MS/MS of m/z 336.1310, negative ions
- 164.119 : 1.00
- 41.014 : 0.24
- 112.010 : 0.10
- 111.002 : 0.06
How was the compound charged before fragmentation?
[M-H]-
Neutral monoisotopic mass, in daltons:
337.1395
Provide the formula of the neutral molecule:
C15H23N5S2
SMILES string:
Cc1cn2nc(NCC3(N4CCSCC4)CCCC3)sc2n1
Instrument:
Orbitrap ID-X
Collision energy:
60% (normalized)
